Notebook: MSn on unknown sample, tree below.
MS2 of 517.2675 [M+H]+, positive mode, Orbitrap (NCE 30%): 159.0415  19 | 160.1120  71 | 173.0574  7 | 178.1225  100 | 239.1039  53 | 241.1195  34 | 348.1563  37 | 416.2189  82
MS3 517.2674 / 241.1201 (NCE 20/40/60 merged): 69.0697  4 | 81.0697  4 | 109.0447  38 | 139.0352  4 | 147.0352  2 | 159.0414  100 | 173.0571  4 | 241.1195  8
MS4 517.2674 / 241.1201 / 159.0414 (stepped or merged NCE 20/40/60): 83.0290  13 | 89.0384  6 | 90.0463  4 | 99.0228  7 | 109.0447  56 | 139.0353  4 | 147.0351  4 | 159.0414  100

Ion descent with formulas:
C29H36F3N2O3+, minus C15H20N2O3 gives C14H16F3+, minus C6H10 gives C8H6F3+
1. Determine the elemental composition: C29H35F3N2O3
2. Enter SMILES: c1cc(C2CCCCC2)c(C(F)(F)F)cc1CON=C(C)c1ccc(CN2CC(C(=O)O)C2)c(CC)c1
3. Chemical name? Siponimod
